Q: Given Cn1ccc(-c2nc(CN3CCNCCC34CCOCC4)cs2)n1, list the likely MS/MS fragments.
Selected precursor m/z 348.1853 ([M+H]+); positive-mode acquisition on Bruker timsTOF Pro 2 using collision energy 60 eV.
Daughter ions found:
s, over 30%: [178.044 [C8H8N3S+] 108.056]
m, 5 to 30%: [70.996 166.045 [C7H8N3S+]]
w, up to 5%: [151.034 [C7H7N2S+] 81.070 [C6H9+] 137.018 [C6H5N2S+] 149.083 79.055 [C6H7+]]
CCS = 179.6
